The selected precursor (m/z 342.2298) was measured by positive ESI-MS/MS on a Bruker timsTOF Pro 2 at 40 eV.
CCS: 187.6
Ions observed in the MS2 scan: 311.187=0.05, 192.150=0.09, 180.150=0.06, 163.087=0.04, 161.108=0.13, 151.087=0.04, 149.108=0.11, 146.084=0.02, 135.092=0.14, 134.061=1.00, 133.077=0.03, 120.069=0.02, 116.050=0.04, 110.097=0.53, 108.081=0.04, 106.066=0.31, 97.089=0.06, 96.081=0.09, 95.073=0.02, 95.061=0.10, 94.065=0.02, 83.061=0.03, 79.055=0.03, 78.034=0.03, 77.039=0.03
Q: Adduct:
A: [M+H]+
Q: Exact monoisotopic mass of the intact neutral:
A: 341.2216
Q: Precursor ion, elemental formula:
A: C19H28N5O+
Q: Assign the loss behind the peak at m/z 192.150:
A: C8H10N2O
Q: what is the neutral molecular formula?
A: C19H27N5O
Q: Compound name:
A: 3-ethyl-N-{[(2R,3S)-1-methyl-2-(1-methyl-1H-pyrazol-5-yl)piperidin-3-yl]methyl}pyridine-4-carboxamide
Q: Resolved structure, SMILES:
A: CCc1cnccc1C(=O)NCC1CCCN(C)C1c1ccnn1C
